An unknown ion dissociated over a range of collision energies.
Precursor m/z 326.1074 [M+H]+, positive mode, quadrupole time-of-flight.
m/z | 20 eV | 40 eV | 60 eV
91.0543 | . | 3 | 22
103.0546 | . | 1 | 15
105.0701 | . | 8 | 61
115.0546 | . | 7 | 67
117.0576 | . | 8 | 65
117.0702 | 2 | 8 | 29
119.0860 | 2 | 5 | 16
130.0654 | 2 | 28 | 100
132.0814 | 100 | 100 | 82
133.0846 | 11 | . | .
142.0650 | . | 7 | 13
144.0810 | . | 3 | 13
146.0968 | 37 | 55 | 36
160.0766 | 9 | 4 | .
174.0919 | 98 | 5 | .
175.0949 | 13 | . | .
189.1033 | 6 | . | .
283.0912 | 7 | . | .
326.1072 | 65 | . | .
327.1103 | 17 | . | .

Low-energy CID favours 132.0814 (C9H10N+), whereas high-energy CID favours 130.0654 (C9H8N+).
Which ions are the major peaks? 174.0919 C11H12NO+; 146.0968 C10H12N+; 144.0810 C10H10N+; 142.0650 C10H8N+; 132.0814 C9H10N+; 130.0654 C9H8N+; 119.0860 C9H11+; 117.0702 C9H9+
Write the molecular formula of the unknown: C16H15N5OS
Structure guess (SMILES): O=C(Cn1nnc(-c2cccs2)n1)N1CCc2ccccc2C1
